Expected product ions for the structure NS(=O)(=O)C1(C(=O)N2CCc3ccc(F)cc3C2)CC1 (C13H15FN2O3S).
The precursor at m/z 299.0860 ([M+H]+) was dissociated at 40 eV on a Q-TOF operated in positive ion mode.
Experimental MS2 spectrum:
Strong | 135.0614 [C9H8F+],148.0566 [C9H7FN+],150.0721 [C9H9FN+],152.0876 [C9H11FN+],160.0562 [C10H7FN+],178.0672 [C10H9FNO+]
Medium | 115.0552,123.0609 [C8H8F+],132.0813 [C9H10N+],133.0452 [C9H6F+],135.0485,148.0071 [C4H6NO3S+],164.0878 [C10H11FN+]
Weak | 109.0452 [C7H6F+],132.9965 [C4H5O3S+],137.0643,146.0533,162.0734,190.1031 [C12H13FN+],218.0982 [C13H13FNO+]
